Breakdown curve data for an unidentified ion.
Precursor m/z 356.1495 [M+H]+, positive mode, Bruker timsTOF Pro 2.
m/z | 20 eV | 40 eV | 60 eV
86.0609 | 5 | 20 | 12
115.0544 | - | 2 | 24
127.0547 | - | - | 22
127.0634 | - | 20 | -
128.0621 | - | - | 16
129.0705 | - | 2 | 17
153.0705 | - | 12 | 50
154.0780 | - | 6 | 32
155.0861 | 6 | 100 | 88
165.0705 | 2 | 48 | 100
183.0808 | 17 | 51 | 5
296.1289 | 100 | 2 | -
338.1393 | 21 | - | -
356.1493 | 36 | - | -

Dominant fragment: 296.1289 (C18H18NO3+) at low energy, 165.0705 (C13H9+) at high energy.
{"fragments": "338.1393 C20H20NO4+; 296.1289 C18H18NO3+; 183.0808 C13H11O+; 165.0705 C13H9+; 155.0861 C12H11+; 154.0780 C12H10+; 153.0705 C12H9+; 127.0634 C6H9NO2+", "formula": "C20H21NO5", "smiles": "c1ccccc1-c1ccccc1OCC(=O)N1CCOCC1CC(=O)O"}
